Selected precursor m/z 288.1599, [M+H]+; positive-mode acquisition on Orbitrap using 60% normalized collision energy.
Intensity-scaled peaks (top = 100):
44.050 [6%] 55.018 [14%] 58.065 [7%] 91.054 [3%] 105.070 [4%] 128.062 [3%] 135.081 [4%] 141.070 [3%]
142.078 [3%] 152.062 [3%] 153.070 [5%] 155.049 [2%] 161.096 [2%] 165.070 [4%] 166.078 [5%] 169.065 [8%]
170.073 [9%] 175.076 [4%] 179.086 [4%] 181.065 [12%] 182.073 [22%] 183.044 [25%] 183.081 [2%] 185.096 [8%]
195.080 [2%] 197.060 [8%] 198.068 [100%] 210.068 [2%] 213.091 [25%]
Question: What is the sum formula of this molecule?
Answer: C17H21NO3
Question: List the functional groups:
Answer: alcohol; methoxy; tertiary amine; benzene ring
Question: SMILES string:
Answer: C1(O)C=CC23CCN(C)Cc4ccc(OC)c(c42)OC3C1
Question: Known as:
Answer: galanthamine
Question: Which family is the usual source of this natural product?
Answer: Amaryllidaceae
